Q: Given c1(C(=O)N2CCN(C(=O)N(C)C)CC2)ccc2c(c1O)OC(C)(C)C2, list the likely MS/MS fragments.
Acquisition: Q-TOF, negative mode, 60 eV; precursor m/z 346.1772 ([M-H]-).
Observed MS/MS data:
peak_mz = 95.0122; relInt = 22 | peak_mz = 108.0202; relInt = 52 | peak_mz = 122.0342; relInt = 19 | peak_mz = 134.0368; relInt = 16 | peak_mz = 144.0551; relInt = 10 | peak_mz = 145.0274; relInt = 18 | peak_mz = 145.0639; relInt = 13 | peak_mz = 145.0662; relInt = 7; assignment = C10H9O- | peak_mz = 163.0756; relInt = 100; assignment = C10H11O2- | peak_mz = 172.0411; relInt = 9; assignment = C10H6NO2- | peak_mz = 188.0737; relInt = 21 | peak_mz = 189.0569; relInt = 33; assignment = C11H9O3- | peak_mz = 232.0960; relInt = 31; assignment = C13H14NO3-
